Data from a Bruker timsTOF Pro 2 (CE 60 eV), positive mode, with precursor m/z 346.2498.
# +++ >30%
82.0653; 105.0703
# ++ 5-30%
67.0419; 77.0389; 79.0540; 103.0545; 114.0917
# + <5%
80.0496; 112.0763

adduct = [M+H]+
formula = C20H31N3O2
smiles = C1CC(NC(=O)C2CC(OC)CN2C)CCN1Cc1ccccc1C
